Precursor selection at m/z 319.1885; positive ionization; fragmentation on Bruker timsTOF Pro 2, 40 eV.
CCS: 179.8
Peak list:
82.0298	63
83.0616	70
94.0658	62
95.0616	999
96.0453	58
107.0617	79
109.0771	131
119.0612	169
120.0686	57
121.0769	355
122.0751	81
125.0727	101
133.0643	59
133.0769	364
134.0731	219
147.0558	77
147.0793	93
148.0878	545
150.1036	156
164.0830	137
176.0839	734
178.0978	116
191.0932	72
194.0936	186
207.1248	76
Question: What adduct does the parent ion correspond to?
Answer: [M+H]+
Question: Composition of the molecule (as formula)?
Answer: C15H22N6O2
Question: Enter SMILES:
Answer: CC(C)c1nc(CNC2CC(=O)N(C)C2c2ccnn2C)no1
